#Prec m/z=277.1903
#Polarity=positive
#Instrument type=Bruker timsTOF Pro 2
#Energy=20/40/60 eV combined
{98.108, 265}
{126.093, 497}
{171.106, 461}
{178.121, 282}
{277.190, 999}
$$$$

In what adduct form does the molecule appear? [M+H]+
Monoisotopic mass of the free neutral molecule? 276.1838
Candidate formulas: C16H24N2O2 (-2.7 ppm), C14H23F3N2 (+6.1 ppm), C12H20N8 (+7.0 ppm); 9 CHNOPSFCl formulas within 10 ppm
Write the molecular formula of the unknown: C16H24N2O2
Proposed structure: Cc1cccc(OCCNC(=O)C2CCCNC2C)c1
